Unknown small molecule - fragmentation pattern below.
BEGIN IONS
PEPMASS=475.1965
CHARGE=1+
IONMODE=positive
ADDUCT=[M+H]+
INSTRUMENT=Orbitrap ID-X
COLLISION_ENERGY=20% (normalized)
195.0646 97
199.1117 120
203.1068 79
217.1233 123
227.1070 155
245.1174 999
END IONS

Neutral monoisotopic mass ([M+H]+): 475.1965 - 1.0073 = 474.1892 Da
5 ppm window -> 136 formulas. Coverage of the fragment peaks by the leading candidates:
C20H27N8O4P -0.1 ppm, 100%
C25H30O9 +0.5 ppm, 100%
C26H34O4S2 -1.3 ppm, 100%
Fragment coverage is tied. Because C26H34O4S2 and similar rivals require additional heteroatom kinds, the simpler C25H30O9 is chosen (+0.5 ppm; RDBE 11).
Fragment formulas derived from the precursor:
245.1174 C15H17O3+, loss of C10H14O6
227.1070 C15H15O2+, loss of C10H16O7
217.1233 C14H17O2+, loss of C11H14O7
199.1117 C14H15O+, loss of C11H16O8
195.0646 C10H11O4+, loss of C15H20O5
Substructure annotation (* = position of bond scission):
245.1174 *C1CC(=C)C2CC(=O)C(C)C2C2OC(=O)C(=C)C12
Verdict: C1(C)C(=O)CC2C(=C)CC(OC(=O)C(=CCO)COC(=O)C(C)=CCO)C3C(=C)C(=O)OC3C12 (formula C25H30O9).
Where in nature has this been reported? Perityle vaseyi, Perityle emoryi
